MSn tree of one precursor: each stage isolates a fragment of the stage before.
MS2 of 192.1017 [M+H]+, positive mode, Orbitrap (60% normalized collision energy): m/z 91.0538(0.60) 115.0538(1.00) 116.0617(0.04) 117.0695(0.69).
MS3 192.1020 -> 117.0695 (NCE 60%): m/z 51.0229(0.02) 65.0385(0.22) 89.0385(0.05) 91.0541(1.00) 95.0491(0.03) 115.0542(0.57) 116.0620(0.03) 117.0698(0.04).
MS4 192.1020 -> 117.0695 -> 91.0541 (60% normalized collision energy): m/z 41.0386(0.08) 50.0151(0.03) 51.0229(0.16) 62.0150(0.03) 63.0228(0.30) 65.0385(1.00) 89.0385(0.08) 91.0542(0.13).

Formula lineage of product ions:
C11H14NO2+ -(C2H5NO2)-> C9H9+ -(C2H2)-> C7H7+
Formula: C11H13NO2
Smiles: O=C(O)CNC1Cc2ccccc2C1
